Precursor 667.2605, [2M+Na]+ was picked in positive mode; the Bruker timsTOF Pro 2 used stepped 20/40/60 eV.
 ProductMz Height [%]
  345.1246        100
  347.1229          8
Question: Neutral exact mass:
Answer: 322.1351
Question: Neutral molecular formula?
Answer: C16H22N2O3S
Question: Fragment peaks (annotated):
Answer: 345.1246 C16H22N2NaO3S+
Question: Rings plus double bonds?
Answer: 7
